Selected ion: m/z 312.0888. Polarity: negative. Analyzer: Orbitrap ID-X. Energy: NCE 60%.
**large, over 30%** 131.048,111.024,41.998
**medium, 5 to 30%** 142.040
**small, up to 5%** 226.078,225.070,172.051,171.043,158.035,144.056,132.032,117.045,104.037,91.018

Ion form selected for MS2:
[M-H]-
Based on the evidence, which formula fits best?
C15H12FN5O2
Resolved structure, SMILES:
O=C(COc1ccc(F)cc1)Nc1ccc(-n2cnnn2)cc1
